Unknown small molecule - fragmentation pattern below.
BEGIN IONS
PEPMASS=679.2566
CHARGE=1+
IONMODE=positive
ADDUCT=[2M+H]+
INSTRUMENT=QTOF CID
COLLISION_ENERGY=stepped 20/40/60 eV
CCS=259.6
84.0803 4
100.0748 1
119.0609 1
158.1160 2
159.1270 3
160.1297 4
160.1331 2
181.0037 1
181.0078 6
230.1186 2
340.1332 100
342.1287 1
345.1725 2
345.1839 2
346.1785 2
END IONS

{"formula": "C15H21N3O4S", "smiles": "COCC1CN(S(=O)(=O)c2c[nH]c3ncccc23)CC(C)(C)O1"}
